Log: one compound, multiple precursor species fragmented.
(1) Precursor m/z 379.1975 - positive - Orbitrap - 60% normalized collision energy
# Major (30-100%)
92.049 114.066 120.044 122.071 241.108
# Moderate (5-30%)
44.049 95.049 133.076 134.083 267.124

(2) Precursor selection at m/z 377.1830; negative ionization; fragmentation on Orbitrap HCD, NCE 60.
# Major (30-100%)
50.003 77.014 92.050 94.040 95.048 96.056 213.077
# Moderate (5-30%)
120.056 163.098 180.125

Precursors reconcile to 378.1902 from 379.1975 as [M+H]+, 378.1903 from 377.1830 as [M-H]-.
{"formula": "C19H22N8O", "fragments": "from the [M+H]+ precursor, 241.108 C13H13N4O+, 133.076 C8H9N2+, 122.071 C6H8N3+, 120.044 C7H6NO+, 92.049 C6H6N+", "smiles": "Cc1nc(CN2CCN(c3ccc(C(=O)Nc4ccccc4)nn3)CC2)n[nH]1"}
